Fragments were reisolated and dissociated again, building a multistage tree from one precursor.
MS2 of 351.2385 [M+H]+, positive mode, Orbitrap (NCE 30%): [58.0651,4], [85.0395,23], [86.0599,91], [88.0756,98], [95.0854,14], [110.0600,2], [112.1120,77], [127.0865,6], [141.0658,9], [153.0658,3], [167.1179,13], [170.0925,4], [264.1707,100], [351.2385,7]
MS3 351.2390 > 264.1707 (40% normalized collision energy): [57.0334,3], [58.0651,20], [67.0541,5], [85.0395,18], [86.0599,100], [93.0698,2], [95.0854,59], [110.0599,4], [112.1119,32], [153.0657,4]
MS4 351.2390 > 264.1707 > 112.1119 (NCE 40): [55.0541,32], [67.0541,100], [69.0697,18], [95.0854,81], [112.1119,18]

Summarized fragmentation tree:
C18H31N4O3+ -(C4H9NO)-> C14H22N3O2+ -(C7H8N2O2)-> C7H14N+
1. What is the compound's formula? C18H30N4O3
2. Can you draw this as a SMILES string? CCc1onc(C)c1NC(=O)NCC1(N2CCOCC2)CCCCC1
